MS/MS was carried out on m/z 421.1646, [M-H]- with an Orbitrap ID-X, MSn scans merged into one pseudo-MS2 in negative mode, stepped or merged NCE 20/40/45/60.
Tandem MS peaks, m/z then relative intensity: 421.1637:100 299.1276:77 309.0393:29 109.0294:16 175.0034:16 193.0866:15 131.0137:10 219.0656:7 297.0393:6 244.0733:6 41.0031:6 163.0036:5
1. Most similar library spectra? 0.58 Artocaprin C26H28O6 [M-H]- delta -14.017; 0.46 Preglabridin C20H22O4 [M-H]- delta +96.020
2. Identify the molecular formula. C25H26O6
3. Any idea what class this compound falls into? Phenylpropanoids and polyketides > Flavonoids > Flavones
4. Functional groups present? phenol, benzene ring, prenyl
5. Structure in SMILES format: CC(C)=CCc1c(-c2ccc(O)cc2O)oc2c(CC=C(C)C)c(O)cc(O)c2c1=O
6. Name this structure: Mulberrin
7. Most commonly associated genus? Morus
